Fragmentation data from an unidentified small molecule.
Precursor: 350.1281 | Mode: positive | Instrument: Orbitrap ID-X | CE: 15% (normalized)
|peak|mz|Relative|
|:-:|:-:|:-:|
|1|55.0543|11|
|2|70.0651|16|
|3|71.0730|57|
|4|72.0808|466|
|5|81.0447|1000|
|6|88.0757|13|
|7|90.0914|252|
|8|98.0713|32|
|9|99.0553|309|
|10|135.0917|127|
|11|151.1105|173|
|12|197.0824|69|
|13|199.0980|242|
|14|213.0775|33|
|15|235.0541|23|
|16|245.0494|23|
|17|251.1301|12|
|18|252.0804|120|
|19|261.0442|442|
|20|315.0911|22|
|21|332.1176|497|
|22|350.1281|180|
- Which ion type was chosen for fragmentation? [M+H]+
- Which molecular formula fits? C15H19N5O3S
- Best-matching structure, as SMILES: CC(C)(O)CNS(=O)(=O)c1ccc(C#N)cc1NCc1ccn[nH]1
